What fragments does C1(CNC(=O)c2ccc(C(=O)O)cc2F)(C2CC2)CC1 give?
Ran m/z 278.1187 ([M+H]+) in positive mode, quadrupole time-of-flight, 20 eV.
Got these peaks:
m/z	Intensität (%)	Zuordnung
95.0860	17	C7H11+
167.0146	100	C8H4FO3+
184.0409	9	C8H7FNO3+
196.0409	4	C9H7FNO3+
278.1192	18	C15H17FNO3+
Ion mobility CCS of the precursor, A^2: 163.4
